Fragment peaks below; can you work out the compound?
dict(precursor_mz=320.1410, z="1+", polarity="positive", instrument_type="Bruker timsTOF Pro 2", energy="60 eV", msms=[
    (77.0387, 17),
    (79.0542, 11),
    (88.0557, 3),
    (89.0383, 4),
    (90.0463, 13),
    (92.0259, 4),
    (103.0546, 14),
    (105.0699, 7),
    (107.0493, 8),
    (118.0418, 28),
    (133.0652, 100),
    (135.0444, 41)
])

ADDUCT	[M+H]+
FORMULA	C16H18FN3O3
SMILES	COc1ccc(-c2cnc(CN3CC(F)CC3C(N)=O)o2)cc1
